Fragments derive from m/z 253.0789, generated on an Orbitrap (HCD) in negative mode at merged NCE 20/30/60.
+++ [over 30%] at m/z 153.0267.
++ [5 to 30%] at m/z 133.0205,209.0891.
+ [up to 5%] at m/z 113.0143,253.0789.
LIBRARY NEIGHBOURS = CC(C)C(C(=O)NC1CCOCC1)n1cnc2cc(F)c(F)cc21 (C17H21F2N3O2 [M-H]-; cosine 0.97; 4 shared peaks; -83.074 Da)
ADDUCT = [M-H]-
NEUTRAL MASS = 254.0867
CANDIDATE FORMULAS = C7H13ClF2N6 (+1.4 ppm), C12H12F2N2O2 (-2.0 ppm), C9H19ClN2O2S (+2.4 ppm), C15H11FN2O (+2.5 ppm), C7H18N4O2S2 (-3.7 ppm); 9 CHNOPSFCl formulas within 5 ppm
FORMULA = C12H12F2N2O2
GROUPS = carboxylic acid; benzene ring; imidazole; aryl fluoride
SMILES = CC(C)C(C(=O)O)n1cnc2cc(F)c(F)cc21
